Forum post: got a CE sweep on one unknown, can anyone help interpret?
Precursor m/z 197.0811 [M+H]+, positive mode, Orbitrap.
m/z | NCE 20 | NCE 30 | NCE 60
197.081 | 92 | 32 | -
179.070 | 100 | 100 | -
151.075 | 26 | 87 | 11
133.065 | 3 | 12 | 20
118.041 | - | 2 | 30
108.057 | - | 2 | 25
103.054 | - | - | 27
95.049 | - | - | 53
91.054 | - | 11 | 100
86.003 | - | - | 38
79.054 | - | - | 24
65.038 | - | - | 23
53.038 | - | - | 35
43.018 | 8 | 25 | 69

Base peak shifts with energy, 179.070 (C10H11O3+) first, then 91.054 (C7H7+) at the top of the ramp.
Main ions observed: 179.070 C10H11O3+; 151.075 C9H11O2+; 133.065 C9H9O+; 118.041 C8H6O+; 108.057 C7H8O+; 103.054 C8H7+; 95.049 C6H7O+; 91.054 C7H7+. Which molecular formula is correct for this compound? C10H12O4. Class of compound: Carbonyl compounds. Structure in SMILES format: COc1cc(O)c(C(C)=O)c(OC)c1. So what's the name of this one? Xanthoxylin.
